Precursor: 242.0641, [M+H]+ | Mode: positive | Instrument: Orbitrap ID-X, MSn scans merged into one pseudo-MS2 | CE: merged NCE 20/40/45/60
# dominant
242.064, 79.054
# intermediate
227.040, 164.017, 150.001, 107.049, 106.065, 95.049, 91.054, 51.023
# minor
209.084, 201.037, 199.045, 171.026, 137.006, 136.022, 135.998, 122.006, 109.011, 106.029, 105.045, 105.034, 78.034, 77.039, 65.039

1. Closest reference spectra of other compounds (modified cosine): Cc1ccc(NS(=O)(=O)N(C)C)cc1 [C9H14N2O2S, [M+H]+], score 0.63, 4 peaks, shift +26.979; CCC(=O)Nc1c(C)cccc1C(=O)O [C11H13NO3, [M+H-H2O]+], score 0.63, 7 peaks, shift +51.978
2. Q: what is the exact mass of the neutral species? 241.0561
3. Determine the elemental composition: C14H11NOS
4. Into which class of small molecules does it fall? Benzothiazoles
5. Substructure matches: benzene ring
6. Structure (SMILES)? Cc1ccc(-n2sc3ccccc3c2=O)cc1
7. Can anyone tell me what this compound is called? PBIT
